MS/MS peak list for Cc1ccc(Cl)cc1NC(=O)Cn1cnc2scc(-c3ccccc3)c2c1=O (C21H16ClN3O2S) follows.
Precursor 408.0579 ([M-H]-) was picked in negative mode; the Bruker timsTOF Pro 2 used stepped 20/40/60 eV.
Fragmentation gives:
m=133.0121;h=170
m=159.0279;h=226
m=184.0225;h=32
m=227.0290;h=1000 C12H7N2OS-
m=241.0449;h=510 C13H9N2OS-
m=408.0583;h=862 C21H15ClN3O2S-
